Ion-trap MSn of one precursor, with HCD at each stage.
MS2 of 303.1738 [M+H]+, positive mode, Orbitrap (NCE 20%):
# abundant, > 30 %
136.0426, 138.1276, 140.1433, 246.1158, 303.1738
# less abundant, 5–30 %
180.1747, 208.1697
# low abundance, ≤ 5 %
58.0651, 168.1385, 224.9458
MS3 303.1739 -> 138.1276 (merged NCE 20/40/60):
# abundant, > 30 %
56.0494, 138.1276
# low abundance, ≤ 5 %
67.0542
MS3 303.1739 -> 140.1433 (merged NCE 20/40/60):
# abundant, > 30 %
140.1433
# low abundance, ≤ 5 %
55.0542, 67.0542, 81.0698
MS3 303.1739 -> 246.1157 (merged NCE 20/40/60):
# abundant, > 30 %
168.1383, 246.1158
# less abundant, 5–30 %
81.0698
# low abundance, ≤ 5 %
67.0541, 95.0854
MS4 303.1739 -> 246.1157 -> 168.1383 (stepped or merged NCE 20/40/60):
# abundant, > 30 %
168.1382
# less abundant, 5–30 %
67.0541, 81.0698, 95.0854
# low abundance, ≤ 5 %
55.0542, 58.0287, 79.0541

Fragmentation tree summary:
C14H27N2O3S+ -(C5H11NO3S)-> C9H16N+
C14H27N2O3S+ -(C5H9NO3S)-> C9H18N+
C14H27N2O3S+ -(C3H7N)-> C11H20NO3S+ -(CH2O2S)-> C10H18NO+
- Which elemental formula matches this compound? C14H26N2O3S
- What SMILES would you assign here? CC(C)(NS(C)(=O)=O)C(=O)N1CCC2(CCCC2)CC1
